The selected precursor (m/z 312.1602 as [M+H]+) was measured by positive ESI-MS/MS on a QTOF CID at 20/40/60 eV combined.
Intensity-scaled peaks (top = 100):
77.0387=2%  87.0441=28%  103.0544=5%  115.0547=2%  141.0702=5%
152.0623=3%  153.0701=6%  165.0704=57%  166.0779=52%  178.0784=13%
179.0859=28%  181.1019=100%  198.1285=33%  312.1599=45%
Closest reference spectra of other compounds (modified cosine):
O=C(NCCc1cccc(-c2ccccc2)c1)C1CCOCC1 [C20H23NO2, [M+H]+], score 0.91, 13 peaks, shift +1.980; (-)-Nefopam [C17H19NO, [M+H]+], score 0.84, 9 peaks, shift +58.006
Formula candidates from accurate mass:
C19H21NO3 (+2.5 ppm), C14H21F4NO2 (+6.7 ppm), C13H26ClNO5 (+9.6 ppm); 27 CHNOPSFCl formulas within 10 ppm
Give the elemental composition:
C19H21NO3
Which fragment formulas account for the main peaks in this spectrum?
181.1019 C14H13+, 166.0779 C13H10+, 165.0704 C13H9+
Degree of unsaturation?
10
Enter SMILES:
O=C(NCCc1cccc(-c2ccccc2)c1)C1COCCO1
